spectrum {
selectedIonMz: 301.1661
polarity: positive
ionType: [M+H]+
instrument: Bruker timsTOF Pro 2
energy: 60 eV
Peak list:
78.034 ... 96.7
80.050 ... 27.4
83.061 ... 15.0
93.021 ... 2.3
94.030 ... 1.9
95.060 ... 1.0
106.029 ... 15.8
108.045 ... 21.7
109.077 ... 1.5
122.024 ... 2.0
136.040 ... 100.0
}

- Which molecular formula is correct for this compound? C16H20N4O2
- Best-matching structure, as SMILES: COc1ncccc1C(=O)N1CCCCC1c1ccnn1C
- Library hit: 2-methoxy-3-[2-(1-methyl-1H-pyrazol-5-yl)piperidine-1-carbonyl]pyridine
